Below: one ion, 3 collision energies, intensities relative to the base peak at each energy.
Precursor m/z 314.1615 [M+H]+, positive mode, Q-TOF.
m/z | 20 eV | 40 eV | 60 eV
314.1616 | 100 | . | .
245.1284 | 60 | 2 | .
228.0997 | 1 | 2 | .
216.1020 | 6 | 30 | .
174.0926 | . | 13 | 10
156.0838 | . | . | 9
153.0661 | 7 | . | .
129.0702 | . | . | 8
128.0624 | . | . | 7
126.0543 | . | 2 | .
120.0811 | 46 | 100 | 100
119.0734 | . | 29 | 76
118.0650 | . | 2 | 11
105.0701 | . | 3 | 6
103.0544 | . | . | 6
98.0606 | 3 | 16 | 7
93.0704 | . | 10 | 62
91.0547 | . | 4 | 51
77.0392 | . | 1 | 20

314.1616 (C16H20N5O2+) rules the low-energy spectrum, and 120.0811 (C8H10N+) rules the high-energy one.
1. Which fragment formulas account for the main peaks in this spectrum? 245.1284 C14H17N2O2+; 216.1020 C13H14NO2+; 174.0926 C11H12NO+; 120.0811 C8H10N+; 119.0734 C8H9N+; 118.0650 C8H8N+; 98.0606 C5H8NO+; 93.0704 C7H9+
2. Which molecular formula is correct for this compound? C16H19N5O2
3. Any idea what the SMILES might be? O=C1CCC(C(=O)NCc2ccc(Cn3cncn3)cc2)CN1
4. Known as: 6-oxo-N-({4-[(1H-1,2,4-triazol-1-yl)methyl]phenyl}methyl)piperidine-3-carboxamide
